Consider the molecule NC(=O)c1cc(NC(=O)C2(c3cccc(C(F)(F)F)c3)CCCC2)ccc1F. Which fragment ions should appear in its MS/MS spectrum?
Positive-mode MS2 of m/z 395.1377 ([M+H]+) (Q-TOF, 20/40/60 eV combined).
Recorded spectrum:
strong (>30%): 159.0424 335.1194
medium (5-30%): 116.0498 170.0971 213.0890 355.1255 395.1382
